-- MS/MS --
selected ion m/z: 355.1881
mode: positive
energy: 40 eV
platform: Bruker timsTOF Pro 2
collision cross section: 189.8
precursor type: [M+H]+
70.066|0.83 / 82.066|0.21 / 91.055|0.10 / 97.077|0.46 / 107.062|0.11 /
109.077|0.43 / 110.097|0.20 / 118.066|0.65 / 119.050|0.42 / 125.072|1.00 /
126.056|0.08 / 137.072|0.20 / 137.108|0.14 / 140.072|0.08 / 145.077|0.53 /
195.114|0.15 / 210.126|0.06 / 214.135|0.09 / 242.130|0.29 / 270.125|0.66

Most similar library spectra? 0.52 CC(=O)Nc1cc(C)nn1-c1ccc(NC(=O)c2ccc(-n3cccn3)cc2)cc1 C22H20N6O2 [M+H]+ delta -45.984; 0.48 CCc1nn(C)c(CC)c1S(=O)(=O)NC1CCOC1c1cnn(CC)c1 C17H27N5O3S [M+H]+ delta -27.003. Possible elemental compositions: C20H25F3O2 (+0.4 ppm), C18H22N6O2 (+1.1 ppm), C17H29ClF2O3 (+9.9 ppm); 52 CHNOPSFCl formulas within 10 ppm. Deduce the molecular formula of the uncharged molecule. C18H22N6O2. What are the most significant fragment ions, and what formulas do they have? 125.072 C6H9N2O+; 118.066 C8H8N+; 70.066 C4H8N+. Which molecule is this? N-cyclopropyl-1-{2-[5-(4-methylphenyl)-2H-1,2,3,4-tetrazol-2-yl]acetyl}pyrrolidine-2-carboxamide. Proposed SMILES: Cc1ccc(-c2nnn(CC(=O)N3CCCC3C(=O)NC3CC3)n2)cc1.
